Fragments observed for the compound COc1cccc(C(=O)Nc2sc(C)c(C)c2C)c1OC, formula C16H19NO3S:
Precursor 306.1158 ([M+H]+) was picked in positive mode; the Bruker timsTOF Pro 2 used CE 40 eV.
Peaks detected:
> 30 %	122.037 165.055
5–30 %	77.039 121.029 150.031
≤ 5 %	79.054 109.065 125.042
CCS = 171.8
